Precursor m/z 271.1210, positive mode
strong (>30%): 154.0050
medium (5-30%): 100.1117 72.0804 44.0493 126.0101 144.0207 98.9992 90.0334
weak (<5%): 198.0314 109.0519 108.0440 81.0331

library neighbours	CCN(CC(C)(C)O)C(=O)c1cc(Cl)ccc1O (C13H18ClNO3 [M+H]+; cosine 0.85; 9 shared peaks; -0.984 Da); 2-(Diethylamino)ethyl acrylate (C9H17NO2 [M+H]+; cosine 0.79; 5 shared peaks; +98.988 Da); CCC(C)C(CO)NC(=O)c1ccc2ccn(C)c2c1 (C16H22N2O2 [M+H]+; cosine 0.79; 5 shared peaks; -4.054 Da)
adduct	[M+H]+
neutral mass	270.1135
formula	C13H19ClN2O2
fragments	154.0050 C7H5ClNO+; 126.0101 C6H5ClN+; 100.1117 C6H14N+; 72.0804 C4H10N+; 44.0493 C2H6N+
smiles	CCN(CC)CCOC(=O)c1ccc(N)cc1Cl
name	Chloroprocaine
instrument	Orbitrap ID-X
collision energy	60% (normalized)
